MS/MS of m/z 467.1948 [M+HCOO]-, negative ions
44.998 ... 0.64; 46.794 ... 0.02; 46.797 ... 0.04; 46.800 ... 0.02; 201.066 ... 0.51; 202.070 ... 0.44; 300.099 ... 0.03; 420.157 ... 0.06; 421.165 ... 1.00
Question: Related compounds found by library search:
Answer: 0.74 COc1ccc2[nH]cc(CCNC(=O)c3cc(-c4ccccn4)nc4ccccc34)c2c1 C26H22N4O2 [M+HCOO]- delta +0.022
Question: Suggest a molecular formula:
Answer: C23H26N4O4
Question: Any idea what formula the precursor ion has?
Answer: C24H27N4O6-
Question: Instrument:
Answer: Orbitrap ID-X
Question: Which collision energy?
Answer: NCE 15%
